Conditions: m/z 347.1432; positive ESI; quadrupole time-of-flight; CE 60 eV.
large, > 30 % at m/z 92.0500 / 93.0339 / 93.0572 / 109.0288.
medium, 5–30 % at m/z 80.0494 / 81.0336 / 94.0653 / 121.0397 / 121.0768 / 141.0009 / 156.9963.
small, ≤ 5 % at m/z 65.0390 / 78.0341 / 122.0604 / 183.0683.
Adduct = [M+H]+
Formula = C18H22N2O3S
Fragments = 93.0572 C6H7N+; 93.0339 C6H5O+; 92.0500 C6H6N+
Groups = sulfonamide, benzene ring, pyridine
Smiles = CN(Cc1ccccn1)S(=O)(=O)c1ccc(OC2CCCC2)cc1
